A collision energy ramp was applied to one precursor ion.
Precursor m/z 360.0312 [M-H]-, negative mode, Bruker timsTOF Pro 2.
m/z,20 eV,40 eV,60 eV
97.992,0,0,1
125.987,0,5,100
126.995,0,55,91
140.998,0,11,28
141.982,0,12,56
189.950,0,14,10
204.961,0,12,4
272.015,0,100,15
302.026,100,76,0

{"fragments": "302.026 C12H13ClNO4S-, 272.015 C11H11ClNO3S-, 189.950 C6H3ClO3S-, 126.995 C6H4ClO-", "formula": "C14H16ClNO6S", "smiles": "O=C(O)COc1ccc(S(=O)(=O)NCC2=CCCOC2)cc1Cl"}
